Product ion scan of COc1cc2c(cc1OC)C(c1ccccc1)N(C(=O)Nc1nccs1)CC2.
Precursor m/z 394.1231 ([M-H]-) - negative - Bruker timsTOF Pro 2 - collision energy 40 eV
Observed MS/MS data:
>30%: 99.0012 / 291.0772 / 237.0778 / 302.0618. 5-30%: 336.1358 / 226.0620 / 252.1073 / 254.0554 / 238.0866 / 252.1016 / 380.1044 / 255.0560 / 332.1067 / 102.0110 / 222.0694 / 263.0833 / 315.0986 / 175.0616 / 263.0884 / 83.9894.
